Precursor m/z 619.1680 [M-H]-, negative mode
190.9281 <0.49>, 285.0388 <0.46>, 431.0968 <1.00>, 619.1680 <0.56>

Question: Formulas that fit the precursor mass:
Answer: C24H33ClF4N2O10 (-1.1 ppm), C29H32O15 (+1.9 ppm), C24H36Cl2FN8O2PS (-4.5 ppm); 490 CHNOPSFCl formulas within 5 ppm
Question: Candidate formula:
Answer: C29H32O15
Question: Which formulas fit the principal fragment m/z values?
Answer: 431.0968 C21H19O10-; 285.0388 C15H9O6-
Question: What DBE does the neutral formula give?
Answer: 14
Question: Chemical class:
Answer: Flavonoids / Flavonoid glycosides
Question: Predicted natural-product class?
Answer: Shikimates and Phenylpropanoids / Flavonoids
Question: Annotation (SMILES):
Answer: CC(=O)OC1C(C)OC(Oc2c(-c3ccc(O)cc3)oc3cc(OC4OC(C)C(O)C(O)C4O)cc(O)c3c2=O)C(O)C1O
Question: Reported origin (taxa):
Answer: Epimedium sutchuenense, Dryopteris crassirhizoma
Question: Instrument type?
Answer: Orbitrap ID-X
Question: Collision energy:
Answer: NCE 20
